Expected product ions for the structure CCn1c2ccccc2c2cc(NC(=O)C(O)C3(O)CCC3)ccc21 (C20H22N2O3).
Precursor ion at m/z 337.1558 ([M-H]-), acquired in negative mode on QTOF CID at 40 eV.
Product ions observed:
**≤ 5 %** 191.061 [C13H7N2-]; 208.064 [C13H8N2O-]
**5–30 %** 101.061 [C5H9O2-]; 209.109 [C14H13N2-]; 220.065 [C14H8N2O-]
**> 30 %** 180.070 [C12H8N2-]
CCS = 188.9
